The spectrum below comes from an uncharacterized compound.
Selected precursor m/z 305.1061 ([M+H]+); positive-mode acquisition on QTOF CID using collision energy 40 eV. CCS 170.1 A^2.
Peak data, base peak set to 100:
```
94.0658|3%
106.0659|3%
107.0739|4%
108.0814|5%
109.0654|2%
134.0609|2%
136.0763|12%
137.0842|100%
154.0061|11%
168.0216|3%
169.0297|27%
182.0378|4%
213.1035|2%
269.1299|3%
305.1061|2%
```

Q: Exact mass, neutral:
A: 304.0979
Q: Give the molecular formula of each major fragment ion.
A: 182.0378 C9H9ClNO+; 154.0061 C7H5ClNO+; 136.0763 C8H10NO+; 108.0814 C7H10N+; 107.0739 C7H9N+
Q: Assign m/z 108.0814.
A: C7H10N+
Q: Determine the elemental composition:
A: C16H17ClN2O2
Q: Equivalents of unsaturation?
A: 9
Q: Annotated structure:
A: c1(Cl)cccc2c1OCCN2Cc1cc(OC)cc(C)n1
